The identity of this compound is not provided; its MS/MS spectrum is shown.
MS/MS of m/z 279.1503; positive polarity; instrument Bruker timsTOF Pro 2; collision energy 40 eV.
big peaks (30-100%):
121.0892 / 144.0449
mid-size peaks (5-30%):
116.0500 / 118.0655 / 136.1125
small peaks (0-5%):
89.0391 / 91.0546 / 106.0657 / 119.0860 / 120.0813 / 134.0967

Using [M+H]+, the arithmetic 279.1503 - 1.0073 gives 278.1430 Da for M.
Within 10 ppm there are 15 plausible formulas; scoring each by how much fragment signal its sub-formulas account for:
C15H19FN2O2 -0.1 ppm, 100%
C18H18N2O +4.0 ppm, 100%
C15H22N2OS -8.1 ppm, 100%
Coverage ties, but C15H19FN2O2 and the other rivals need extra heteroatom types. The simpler C18H18N2O is right (+4.0 ppm; RDBE 11).
What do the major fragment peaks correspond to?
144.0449 C9H6NO+, loss of C9H13N
136.1125 C9H14N+, loss of C9H5NO
134.0967 C9H12N+, loss of C9H7NO
121.0892 C8H11N+, loss of C10H8NO
119.0860 C9H11+, loss of C9H8N2O
118.0655 C8H8N+, loss of C10H11NO
116.0500 C8H6N+, loss of C10H13NO
Annotated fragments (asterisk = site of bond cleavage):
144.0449 *C(=O)c1c[nH]c2ccccc12
136.1125 *Nc1c(C)cc(C)cc1C
134.0967 *Nc1c(C)cc(C)cc1C
119.0860 *c1c(C)cc(C)cc1C
We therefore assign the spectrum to Cc1cc(C)c(NC(=O)c2c[nH]c3ccccc23)c(C)c1, a compound of formula C18H18N2O.
